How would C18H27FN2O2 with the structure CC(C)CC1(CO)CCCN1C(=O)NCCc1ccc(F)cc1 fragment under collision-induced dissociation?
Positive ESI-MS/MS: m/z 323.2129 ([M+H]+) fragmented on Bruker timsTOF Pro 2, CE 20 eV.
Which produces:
323.2135 100
158.1548 54
140.1440 47
305.2032 32
140.0881 18
123.1173 13
123.0614 7
183.0934 6
84.0814 4
184.1338 4
81.0703 3
CCS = 175.9
